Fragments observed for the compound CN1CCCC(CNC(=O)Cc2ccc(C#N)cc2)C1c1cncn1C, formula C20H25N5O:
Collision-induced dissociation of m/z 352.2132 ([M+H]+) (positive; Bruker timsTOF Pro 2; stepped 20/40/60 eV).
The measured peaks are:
strong (>30%): 352.2136 321.1720 110.0971 83.0610
medium (5-30%): 270.1609 192.1505 178.1349 161.1084 149.1081 135.0924 116.0500 95.0631
Collision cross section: 190.2
